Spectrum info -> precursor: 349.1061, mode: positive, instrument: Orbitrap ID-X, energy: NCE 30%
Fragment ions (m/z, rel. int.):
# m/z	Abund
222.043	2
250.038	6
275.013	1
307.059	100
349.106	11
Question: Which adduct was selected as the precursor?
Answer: [M+H]+
Question: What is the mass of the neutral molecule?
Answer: 348.0989
Question: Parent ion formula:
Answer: C16H18ClN4O3+
Question: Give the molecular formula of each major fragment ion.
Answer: 307.059 C13H12ClN4O3+
Question: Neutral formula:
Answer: C16H17ClN4O3
Question: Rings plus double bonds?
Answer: 10
Question: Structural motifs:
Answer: benzene ring; imidazole; pyrimidine; aryl chloride
Question: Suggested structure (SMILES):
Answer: CC(C)n1c(Oc2ccccc2Cl)nc2c1c(=O)n(C)c(=O)n2C
Question: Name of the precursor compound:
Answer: 8-(2-chlorophenoxy)-7-isopropyl-1,3-dimethyl-3,7-dihydro-1H-purine-2,6-dione
